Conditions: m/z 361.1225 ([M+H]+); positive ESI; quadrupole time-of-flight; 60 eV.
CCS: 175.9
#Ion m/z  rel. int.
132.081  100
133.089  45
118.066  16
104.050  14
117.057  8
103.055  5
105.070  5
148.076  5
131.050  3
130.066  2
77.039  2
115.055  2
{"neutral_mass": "360.1144", "precursor_ion": "C18H21N2O4S+", "fragments": "133.089 C9H11N+, 132.081 C9H10N+, 118.066 C8H8N+, 117.057 C8H7N+, 104.050 C7H6N+", "diagnostic_ions": "77.039 = phenyl", "formula": "C18H20N2O4S", "rdbe": "10", "groups": "amide; methoxy; aniline nitrogen; sulfonamide; benzene ring", "smiles": "COc1ccc(NC(C)=O)cc1S(=O)(=O)N1CCCc2ccccc21", "name": "N-[4-methoxy-3-(1,2,3,4-tetrahydroquinoline-1-sulfonyl)phenyl]acetamide"}
